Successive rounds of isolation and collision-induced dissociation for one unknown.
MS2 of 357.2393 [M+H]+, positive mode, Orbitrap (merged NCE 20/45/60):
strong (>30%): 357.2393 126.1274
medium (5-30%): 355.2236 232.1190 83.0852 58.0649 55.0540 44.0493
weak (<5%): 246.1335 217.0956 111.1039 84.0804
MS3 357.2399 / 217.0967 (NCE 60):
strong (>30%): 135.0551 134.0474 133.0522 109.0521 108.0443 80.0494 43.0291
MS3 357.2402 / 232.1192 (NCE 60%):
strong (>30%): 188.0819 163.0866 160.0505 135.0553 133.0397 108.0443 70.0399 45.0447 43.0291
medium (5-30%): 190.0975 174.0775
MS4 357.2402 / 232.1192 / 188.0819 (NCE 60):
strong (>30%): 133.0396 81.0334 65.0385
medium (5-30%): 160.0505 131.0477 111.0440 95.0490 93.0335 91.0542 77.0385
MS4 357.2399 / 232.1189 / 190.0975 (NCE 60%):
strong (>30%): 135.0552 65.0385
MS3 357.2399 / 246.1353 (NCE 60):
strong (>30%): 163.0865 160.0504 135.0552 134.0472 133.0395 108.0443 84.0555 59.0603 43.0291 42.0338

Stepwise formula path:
C19H29N6O+, minus C9H18N gives C10H11N5O+
C19H29N6O+, minus C8H15N gives C11H14N5O+, minus CH4N2 gives C10H10N3O+
C19H29N6O+, minus C8H15N gives C11H14N5O+, minus CH2N2 gives C10H12N3O+
C19H29N6O+, minus C7H13N gives C12H16N5O+
Based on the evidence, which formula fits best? C19H28N6O
Proper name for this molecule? 6-[(3,5-dimethylpiperidin-1-yl)methyl]-N-(4-ethoxyphenyl)-1,3,5-triazine-2,4-diamine
Give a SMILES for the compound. CCOc1ccc(Nc2nc(N)nc(CN3CC(C)CC(C)C3)n2)cc1
